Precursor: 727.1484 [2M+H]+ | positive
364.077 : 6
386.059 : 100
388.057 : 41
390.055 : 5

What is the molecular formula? C18H18ClNO3S
Instrument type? Bruker timsTOF Pro 2
CE: 20 eV
Collision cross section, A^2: 249.5
